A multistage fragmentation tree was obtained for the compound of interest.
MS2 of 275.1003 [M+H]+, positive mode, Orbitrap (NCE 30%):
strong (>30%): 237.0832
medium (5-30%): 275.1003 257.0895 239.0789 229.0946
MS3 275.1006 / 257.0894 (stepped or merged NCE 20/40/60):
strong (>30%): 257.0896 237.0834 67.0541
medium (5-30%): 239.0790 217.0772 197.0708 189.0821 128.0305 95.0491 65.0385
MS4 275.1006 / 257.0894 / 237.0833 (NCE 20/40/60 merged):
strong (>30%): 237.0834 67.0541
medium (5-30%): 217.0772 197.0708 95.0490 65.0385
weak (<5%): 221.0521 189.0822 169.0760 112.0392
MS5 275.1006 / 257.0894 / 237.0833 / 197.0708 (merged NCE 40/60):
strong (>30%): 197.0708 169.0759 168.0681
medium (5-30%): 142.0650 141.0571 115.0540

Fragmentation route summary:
C12H14F3N2O2+, minus H2O gives C12H12F3N2O+, minus FH gives C12H11F2N2O+, minus F2H2 gives C12H9N2O+
1. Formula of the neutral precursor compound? C12H13F3N2O2
2. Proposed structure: c1(N2CC(C)C(C(=O)O)C2)ncccc1C(F)(F)F
